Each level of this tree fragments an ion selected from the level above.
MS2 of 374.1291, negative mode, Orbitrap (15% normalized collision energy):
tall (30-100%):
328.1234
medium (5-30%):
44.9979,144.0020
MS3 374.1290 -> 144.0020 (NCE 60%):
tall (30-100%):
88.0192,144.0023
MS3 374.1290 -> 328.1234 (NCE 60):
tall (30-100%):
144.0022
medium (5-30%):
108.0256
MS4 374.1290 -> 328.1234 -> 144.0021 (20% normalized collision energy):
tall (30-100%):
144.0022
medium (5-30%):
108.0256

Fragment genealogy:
C16H22ClFN3O4- -(C10H18N2O4)-> C6H4ClFN-
C16H22ClFN3O4- -(CH2O2)-> C15H20ClFN3O2- -(C9H16N2O2)-> C6H4ClFN-
Question: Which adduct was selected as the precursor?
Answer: [M+HCOO]-
Question: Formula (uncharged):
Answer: C15H21ClFN3O2
Question: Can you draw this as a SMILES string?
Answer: COCCN1CCC(CNC(=O)Nc2ccc(F)c(Cl)c2)C1
